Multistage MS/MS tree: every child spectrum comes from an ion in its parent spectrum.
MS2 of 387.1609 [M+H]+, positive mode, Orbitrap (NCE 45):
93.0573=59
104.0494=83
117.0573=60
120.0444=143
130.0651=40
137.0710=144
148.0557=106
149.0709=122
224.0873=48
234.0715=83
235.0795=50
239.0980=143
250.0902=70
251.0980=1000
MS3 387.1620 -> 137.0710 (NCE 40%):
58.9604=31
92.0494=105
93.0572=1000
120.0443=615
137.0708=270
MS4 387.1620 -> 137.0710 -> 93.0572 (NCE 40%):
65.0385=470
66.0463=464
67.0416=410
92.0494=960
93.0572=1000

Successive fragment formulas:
C23H20FN4O+ -(C16H11FN2)-> C7H9N2O+ -(CH2NO)-> C6H7N+
- what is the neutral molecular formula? C23H19FN4O
- Structure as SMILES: O=C(Cc1cccnc1)NCc1cn(-c2ccccc2)nc1-c1ccc(F)cc1
